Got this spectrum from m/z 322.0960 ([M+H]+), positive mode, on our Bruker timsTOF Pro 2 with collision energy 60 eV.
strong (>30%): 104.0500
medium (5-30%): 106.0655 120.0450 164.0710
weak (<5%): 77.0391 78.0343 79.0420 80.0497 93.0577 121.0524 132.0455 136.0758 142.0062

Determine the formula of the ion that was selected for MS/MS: C15H17ClN3O3+
Identify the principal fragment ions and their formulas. 164.0710 C9H10NO2+, 136.0758 C8H10NO+, 120.0450 C7H6NO+, 106.0655 C7H8N+, 104.0500 C7H6N+, 78.0343 C5H4N+
Fragment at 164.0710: C9H10NO2+
Seeing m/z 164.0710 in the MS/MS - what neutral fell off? C6H7ClN2O
Which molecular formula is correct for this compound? C15H16ClN3O3
What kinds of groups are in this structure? ester, amide, methoxy, pyridine, aryl chloride
Which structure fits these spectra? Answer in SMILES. COC(=O)C(Cc1ccncc1)NC(=O)c1cc(Cl)cn1C
